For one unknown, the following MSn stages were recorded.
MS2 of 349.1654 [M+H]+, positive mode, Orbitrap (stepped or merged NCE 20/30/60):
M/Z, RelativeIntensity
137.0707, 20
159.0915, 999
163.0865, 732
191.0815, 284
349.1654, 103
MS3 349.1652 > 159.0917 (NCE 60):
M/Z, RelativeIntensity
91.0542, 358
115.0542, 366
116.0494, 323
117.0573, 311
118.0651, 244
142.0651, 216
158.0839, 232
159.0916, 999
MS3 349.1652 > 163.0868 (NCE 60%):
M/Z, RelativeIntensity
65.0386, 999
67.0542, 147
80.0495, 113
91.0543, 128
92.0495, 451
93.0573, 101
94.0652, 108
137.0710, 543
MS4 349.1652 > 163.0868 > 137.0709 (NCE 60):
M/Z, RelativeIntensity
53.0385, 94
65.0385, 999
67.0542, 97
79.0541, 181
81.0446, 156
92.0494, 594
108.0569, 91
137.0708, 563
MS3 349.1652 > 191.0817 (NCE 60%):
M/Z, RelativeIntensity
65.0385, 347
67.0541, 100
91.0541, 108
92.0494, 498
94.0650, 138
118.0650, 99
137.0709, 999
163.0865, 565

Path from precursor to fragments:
C20H21N4O2+ -(C10H10N2O2)-> C10H11N2+
C20H21N4O2+ -(C11H10N2O)-> C9H11N2O+ -(C2H2)-> C7H9N2O+
C20H21N4O2+ -(C10H10N2)-> C10H11N2O2+
FORMULA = C20H20N4O2
SMILES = Cc1cc(NC(=O)C(C)n2nc3c(cc2=O)CCC3)c2ccccc2n1
